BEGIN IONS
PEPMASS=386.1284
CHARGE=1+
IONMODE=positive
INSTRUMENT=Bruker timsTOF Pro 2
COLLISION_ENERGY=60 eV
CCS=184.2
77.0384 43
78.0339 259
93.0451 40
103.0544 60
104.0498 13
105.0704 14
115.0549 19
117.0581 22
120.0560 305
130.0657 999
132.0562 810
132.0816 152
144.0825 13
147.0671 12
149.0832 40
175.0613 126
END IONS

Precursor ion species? [M+H]+. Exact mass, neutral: 385.1209. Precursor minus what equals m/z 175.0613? C10H13NO2S. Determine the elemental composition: C18H19N5O3S. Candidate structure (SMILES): CS(=O)(=O)N1Cc2ccccc2CC1C(=O)NCc1nnc2ccccn12.
